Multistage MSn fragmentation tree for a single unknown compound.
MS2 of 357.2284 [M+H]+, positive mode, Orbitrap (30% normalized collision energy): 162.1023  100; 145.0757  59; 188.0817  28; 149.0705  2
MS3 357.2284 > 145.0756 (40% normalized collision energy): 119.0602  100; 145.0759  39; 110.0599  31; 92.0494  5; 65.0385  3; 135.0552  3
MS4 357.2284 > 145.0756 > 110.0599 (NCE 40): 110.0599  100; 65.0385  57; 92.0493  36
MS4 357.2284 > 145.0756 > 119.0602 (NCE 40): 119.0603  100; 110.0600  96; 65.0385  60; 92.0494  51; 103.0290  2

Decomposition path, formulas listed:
C20H29N4O2+ -(C11H20N2O2)-> C9H9N2+ -(C2H2)-> C7H7N2+
FORMULA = C20H28N4O2
SMILES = Cc1ccc2nc(CNC(=O)NC3CCC4(CCOCC4)CC3)cn2c1
